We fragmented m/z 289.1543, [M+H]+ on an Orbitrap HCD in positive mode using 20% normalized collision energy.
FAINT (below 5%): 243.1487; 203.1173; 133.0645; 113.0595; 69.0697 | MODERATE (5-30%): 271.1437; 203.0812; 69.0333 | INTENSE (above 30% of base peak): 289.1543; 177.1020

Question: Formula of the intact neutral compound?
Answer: C16H20N2O3
Question: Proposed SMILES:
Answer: c1cc(NC(=O)C2CCOC2C)cc2c1CCN(C)C2=O
